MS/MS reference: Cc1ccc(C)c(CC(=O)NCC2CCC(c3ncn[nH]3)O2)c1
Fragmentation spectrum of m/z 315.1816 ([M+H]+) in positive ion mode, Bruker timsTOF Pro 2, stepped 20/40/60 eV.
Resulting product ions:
moz: [91.055, 98.036, 108.057, 119.086, 122.072, 124.088, 134.072, 151.099, 152.083, 169.109, 297.172, 315.182]
relInt: [0.10, 0.08, 0.15, 0.62, 0.05, 0.05, 0.31, 0.10, 0.49, 0.71, 0.08, 1.00]
label: ["C7H7+", "C3H4N3O+", "C5H6N3+", "C9H11+", "C6H8N3+", "C6H10N3+", "C7H8N3+", "C7H11N4+", "C7H10N3O+", "C7H13N4O+", "C17H21N4O+", "C17H23N4O2+"]
Ion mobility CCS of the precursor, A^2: 178.6
